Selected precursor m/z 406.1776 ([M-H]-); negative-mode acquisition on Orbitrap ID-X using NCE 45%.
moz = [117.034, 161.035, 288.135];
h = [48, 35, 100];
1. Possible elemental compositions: C23H25N3O4 (+0.9 ppm), C16H22F5N7 (-2.0 ppm), C18H26ClN7O2 (+3.0 ppm), C13H32ClFN5O4P (-3.9 ppm), C21H30FN3S2 (-4.0 ppm); 52 CHNOPSFCl formulas within 5 ppm
2. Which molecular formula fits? C23H25N3O4
3. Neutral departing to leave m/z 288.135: C8H6O
4. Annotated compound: N-(2-{[3-(morpholin-4-yl)propyl]carbamoyl}phenyl)-1-benzofuran-2-carboxamide
5. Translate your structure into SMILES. O=C(Nc1ccccc1C(=O)NCCCN1CCOCC1)c1cc2ccccc2o1
